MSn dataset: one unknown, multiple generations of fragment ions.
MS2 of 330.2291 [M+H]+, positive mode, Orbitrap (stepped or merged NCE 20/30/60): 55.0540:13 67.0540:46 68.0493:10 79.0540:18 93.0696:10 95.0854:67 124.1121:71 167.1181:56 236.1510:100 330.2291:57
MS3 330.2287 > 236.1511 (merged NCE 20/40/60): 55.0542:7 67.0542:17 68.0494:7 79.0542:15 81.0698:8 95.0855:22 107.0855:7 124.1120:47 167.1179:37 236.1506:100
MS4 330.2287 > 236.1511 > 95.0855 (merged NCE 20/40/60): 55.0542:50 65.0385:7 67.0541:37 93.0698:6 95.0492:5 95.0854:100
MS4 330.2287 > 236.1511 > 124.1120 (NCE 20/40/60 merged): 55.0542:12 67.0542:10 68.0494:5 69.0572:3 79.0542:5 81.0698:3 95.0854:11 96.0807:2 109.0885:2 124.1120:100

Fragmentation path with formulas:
C18H28N5O+ -(C7H10)-> C11H18N5O+ -(C4H7N5O)-> C7H11+
C18H28N5O+ -(C7H10)-> C11H18N5O+ -(C3H4N4O)-> C8H14N+
Elemental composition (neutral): C18H27N5O
SMILES: O=C(NC1CCCC12CC2)N1CC(Cn2cnnc2)C2(CCC2)C1
Known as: N-{spiro[2.4]heptan-4-yl}-8-[(4H-1,2,4-triazol-4-yl)methyl]-6-azaspiro[3.4]octane-6-carboxamide
